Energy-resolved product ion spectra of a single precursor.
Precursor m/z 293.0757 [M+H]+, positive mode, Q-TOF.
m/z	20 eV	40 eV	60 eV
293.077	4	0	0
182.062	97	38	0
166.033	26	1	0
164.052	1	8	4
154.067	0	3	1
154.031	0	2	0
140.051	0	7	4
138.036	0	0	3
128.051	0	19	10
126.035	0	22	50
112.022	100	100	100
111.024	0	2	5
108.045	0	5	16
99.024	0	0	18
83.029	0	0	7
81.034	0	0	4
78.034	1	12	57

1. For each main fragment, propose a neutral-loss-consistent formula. 182.062 C9H9FNO2+, 128.051 C6H7FNO+, 126.035 C6H5FNO+, 112.022 C5H6NS+, 108.045 C6H6NO+, 78.034 C5H4N+
2. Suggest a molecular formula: C14H13FN2O2S
3. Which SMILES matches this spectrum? O=C(CCSc1ccccn1)Nc1ccc(O)cc1F
